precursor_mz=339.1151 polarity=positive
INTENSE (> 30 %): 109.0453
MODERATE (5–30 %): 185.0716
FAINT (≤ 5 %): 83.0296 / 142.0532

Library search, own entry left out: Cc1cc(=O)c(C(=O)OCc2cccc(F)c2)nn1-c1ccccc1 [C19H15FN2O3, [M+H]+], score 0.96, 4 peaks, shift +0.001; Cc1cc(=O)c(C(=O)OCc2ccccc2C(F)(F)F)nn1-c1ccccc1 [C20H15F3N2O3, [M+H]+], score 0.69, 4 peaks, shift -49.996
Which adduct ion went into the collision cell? [M+H]+
Q: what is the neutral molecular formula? C19H15FN2O3
Proposed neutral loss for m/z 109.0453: C12H10N2O3
Hallmark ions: 109.0453 = fluorobenzyl
Inferred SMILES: Cc1cc(=O)c(C(=O)OCc2ccccc2F)nn1-c1ccccc1
MS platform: Bruker timsTOF Pro 2
Collision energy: 40 eV
